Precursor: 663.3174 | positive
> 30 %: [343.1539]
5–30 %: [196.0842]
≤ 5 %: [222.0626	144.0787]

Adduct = [2M+Na]+
Neutral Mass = 320.1637
Formula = C19H20N4O
Smiles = Cn1cc(-c2ccccc2)c(NC(=O)NCCc2ccccc2)n1
Instrument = Bruker timsTOF Pro 2
Collision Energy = 60 eV
Ccs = 255.6
